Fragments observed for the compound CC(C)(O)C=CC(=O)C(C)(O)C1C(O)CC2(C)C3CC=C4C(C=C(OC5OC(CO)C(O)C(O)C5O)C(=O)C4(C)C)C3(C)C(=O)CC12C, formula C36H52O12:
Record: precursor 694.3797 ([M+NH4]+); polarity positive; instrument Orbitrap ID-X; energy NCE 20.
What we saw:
- > 30 %: 497.2902,479.2796
- 5–30 %: 385.2019,139.0751,341.2116,111.0801,113.0595,461.2704,315.1962,333.2051,165.0909,339.1964
- ≤ 5 %: 515.2999,297.1850,367.1872
